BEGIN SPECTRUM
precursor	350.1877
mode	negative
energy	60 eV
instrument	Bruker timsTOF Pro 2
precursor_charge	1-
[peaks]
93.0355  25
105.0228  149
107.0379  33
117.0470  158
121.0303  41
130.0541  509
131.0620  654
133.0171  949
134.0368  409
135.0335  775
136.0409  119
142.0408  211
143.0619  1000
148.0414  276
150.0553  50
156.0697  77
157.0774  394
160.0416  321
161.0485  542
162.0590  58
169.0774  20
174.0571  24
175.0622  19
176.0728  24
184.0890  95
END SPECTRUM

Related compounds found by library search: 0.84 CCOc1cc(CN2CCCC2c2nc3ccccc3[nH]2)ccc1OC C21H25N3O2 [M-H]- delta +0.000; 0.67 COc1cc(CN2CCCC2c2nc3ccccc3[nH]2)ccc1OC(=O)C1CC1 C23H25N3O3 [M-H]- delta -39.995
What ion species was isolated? [M-H]-
MolecularFormula: C21H25N3O2
Can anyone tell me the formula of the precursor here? C21H24N3O2-
How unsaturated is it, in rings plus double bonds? 11
Compound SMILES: CCOc1ccc(CN2CCCC2c2nc3ccccc3[nH]2)cc1OC
